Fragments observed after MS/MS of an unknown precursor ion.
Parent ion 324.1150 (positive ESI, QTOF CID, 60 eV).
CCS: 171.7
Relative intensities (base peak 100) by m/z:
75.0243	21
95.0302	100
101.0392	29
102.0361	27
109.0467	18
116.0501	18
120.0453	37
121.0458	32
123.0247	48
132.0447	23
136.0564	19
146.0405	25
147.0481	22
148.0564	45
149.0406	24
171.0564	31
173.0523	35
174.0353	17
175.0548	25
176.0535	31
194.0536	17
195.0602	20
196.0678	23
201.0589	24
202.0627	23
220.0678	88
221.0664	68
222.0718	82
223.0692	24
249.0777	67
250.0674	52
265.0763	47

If [M+H]+ is correct, the neutral compound is 324.1150 - 1.0073 = 323.1077 Da.
55 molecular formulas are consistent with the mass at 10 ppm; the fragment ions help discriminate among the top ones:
C9H16F2N7O2P +1.9 ppm, 91%
C18H14FN3O2 +2.2 ppm, 100%
C8H12F3N9O2 +3.5 ppm, 89%
C11H11F2N9O +7.0 ppm, 100%
The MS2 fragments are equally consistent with C18H14FN3O2 and with C11H11F2N9O; C18H14FN3O2 is the formula (+2.2 ppm, RDBE 13).
Key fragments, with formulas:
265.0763 C16H10FN2O+, loss of C2H5NO
250.0674 C16H9FNO+, loss of C2H6N2O
173.0523 C10H6FN2+, loss of C8H9NO2
148.0564 C9H7FN+, loss of C9H8N2O2
146.0405 C9H5FN+, loss of C9H10N2O2
121.0458 C8H6F+, loss of C10H9N3O2
95.0302 C6H4F+, loss of C12H11N3O2
The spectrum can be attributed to 4-(4-fluorophenyl)-3-(2-hydroxyphenyl)-5-methyl-1H,4H,5H,6H-pyrrolo[3,4-c]pyrazol-6-one, C18H14FN3O2, CN1C(=O)c2[nH]nc(-c3ccccc3O)c2C1c1ccc(F)cc1.
